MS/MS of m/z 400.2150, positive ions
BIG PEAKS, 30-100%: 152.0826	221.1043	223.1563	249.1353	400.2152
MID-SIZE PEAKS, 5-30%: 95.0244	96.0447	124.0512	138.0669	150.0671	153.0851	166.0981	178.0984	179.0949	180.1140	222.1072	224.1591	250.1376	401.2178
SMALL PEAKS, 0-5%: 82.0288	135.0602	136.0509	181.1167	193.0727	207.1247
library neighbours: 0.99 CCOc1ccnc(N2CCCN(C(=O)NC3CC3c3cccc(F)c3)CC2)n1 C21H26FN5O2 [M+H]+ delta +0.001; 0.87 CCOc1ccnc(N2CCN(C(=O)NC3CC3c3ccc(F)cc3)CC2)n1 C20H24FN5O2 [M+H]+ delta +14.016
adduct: [M+H]+
neutral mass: 399.2071
formula: C21H26FN5O2
groups: urea; benzene ring; pyrimidine; aryl fluoride
smiles: CCOc1ccnc(N2CCCN(C(=O)NC3CC3c3ccc(F)cc3)CC2)n1
instrument: Bruker timsTOF Pro 2
collision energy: stepped 20/40/60 eV
ccs: 189.6
